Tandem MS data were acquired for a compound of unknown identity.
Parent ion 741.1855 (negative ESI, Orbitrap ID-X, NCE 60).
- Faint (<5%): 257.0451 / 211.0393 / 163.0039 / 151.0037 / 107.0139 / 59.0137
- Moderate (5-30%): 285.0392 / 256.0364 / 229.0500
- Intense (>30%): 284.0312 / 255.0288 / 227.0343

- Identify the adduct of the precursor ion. [M-H]-
- Formula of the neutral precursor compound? C32H38O20
- SMILES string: O=c1c(OC2OC(CO)C(O)C(OC3OC(CO)C(O)C(O)C3OC3OCC(O)C(O)C3O)C2O)c(-c2ccc(O)cc2)oc2cc(O)cc(O)c12
